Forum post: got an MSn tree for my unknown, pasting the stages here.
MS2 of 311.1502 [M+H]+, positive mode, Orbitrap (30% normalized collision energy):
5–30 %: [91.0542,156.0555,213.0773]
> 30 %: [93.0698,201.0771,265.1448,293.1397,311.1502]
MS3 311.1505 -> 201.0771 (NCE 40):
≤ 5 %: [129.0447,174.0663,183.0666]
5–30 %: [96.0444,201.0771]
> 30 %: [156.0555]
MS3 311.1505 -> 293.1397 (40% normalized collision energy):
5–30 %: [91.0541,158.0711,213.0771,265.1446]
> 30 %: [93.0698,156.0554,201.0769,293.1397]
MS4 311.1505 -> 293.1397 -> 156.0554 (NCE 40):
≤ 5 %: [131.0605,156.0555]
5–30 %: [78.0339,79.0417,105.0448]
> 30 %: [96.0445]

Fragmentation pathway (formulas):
C17H19N4O2+ -(C7H10O)-> C10H9N4O+
C17H19N4O2+ -(H2O)-> C17H17N4O+ -(C8H11NO)-> C9H6N3+
{"formula": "C17H18N4O2", "smiles": "O=C(c1ccnc(-c2ccccn2)n1)N1CCC2CCC(O)C21"}
